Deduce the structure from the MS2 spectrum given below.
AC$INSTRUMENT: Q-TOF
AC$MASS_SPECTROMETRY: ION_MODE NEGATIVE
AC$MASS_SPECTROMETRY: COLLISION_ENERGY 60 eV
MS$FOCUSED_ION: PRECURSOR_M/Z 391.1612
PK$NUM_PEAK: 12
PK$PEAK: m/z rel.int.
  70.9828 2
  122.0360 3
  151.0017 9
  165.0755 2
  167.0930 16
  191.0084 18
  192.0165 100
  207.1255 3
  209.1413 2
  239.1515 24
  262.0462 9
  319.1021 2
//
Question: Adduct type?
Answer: [M-H]-
Question: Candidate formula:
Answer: C19H25FN4O2S
Question: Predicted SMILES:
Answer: c1cc(-c2csc(NC(=O)CN3CCN(C(C)(C)CO)CC3)n2)ccc1F
Question: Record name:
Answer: N-[4-(4-fluorophenyl)-1,3-thiazol-2-yl]-2-[4-(1-hydroxy-2-methylpropan-2-yl)piperazin-1-yl]acetamide
